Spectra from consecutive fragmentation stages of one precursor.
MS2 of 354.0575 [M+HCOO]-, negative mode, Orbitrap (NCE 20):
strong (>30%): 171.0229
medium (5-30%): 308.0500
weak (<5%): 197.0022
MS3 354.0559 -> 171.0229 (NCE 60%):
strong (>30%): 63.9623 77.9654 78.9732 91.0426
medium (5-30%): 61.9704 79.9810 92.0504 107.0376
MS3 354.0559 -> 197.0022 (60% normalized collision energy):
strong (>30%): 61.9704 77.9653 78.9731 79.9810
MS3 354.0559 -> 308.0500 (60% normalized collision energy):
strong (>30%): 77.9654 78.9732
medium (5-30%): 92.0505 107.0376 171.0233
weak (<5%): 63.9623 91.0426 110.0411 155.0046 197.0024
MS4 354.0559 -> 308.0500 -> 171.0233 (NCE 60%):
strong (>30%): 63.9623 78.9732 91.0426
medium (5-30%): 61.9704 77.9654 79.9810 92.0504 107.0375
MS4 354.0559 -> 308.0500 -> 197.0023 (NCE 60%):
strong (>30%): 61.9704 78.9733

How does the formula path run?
C14H13FN3O5S- -(C8H6FNO3)-> C6H7N2O2S-
C14H13FN3O5S- -(C7H8FNO2)-> C7H5N2O3S-
C14H13FN3O5S- -(CH2O2)-> C13H11FN3O3S- -(C7H4FNO)-> C6H7N2O2S-
C14H13FN3O5S- -(CH2O2)-> C13H11FN3O3S- -(C6H6FN)-> C7H5N2O3S-
Predicted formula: C13H12FN3O3S
What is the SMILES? NS(=O)(=O)c1ccc(NC(=O)Nc2ccc(F)cc2)cc1
